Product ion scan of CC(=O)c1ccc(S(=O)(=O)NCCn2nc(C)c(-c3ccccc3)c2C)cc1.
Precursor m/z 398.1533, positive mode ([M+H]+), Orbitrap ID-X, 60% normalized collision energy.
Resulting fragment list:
strong (>30%): 91.0540 [C7H7+] 119.0490 [C8H7O+] 147.0552 173.1074 [C11H13N2+] 185.1074 [C12H13N2+]
medium (5-30%): 43.0178 [C2H3O+] 137.0596 172.0996 [C11H12N2+] 183.0112 [C8H7O3S+] 199.1231 [C13H15N2+]
weak (<5%): 103.0540 [C8H7+] 115.0541 117.0571 132.0807 212.1186 [C13H14N3+] 226.0536 [C10H12NO3S+]
